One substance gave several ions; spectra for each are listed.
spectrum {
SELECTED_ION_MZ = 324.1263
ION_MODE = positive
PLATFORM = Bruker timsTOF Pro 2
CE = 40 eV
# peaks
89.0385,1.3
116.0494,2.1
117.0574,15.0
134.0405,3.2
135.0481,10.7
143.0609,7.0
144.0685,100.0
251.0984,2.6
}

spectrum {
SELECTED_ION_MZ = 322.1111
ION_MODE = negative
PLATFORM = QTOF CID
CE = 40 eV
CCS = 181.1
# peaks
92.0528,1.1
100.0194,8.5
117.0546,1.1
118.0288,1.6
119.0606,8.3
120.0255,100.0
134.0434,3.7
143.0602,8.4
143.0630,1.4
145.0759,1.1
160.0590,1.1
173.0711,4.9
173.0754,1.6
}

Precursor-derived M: 323.1190 from 324.1263 as [M+H]+, 323.1184 from 322.1111 as [M-H]-.
Question: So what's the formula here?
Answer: C17H14FN5O
Question: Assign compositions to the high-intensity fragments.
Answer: from the [M+H]+ precursor, 143.0609 C9H7N2+; 135.0481 C8H6FN+; 134.0405 C8H5FN+
Question: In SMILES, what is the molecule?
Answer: N#Cc1ccc(F)cc1CNc1ccc(-n2cc(CO)nn2)cc1
